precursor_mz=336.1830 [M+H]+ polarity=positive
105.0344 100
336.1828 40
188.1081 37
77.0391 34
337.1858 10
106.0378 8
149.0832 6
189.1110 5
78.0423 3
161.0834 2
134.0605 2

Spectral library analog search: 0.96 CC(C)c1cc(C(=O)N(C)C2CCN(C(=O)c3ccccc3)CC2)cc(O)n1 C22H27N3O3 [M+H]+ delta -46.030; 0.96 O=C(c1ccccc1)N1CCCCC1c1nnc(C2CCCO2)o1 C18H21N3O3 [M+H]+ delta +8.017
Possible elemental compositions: C13H26ClF4N3 (+1.7 ppm), C19H21N5O (+3.3 ppm), C16H25N5OS (-6.7 ppm), C18H25NO5 (+7.3 ppm); 25 CHNOPSFCl formulas within 10 ppm
Identify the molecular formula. C19H21N5O
Parent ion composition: C19H22N5O+
Peak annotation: 188.1081 C12H14NO+; 105.0344 C7H5O+; 77.0391 C6H5+
What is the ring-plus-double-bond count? 12
Best-matching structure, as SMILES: CN(c1ncnn2cccc12)C1CCN(C(=O)c2ccccc2)CC1
Instrument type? Bruker timsTOF Pro 2
Energy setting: 20/40/60 eV combined
CCS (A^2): 178.2
